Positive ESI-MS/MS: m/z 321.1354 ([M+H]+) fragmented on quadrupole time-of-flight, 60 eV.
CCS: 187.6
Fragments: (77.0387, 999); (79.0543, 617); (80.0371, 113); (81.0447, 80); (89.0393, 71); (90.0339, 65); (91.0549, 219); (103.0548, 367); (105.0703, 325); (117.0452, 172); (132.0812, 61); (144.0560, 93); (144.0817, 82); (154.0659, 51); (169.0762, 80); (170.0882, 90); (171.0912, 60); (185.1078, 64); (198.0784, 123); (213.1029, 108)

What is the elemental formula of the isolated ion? C18H17N4O2+. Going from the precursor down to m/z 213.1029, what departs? C5H4N2O. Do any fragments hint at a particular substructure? 77.0387 = phenyl. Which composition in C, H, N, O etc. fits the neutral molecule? C18H16N4O2. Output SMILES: Cc1ccc(Oc2ccc(NC(=O)c3ccnnc3)cn2)cc1C. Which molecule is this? N-[6-(3,4-dimethylphenoxy)pyridin-3-yl]pyridazine-4-carboxamide.
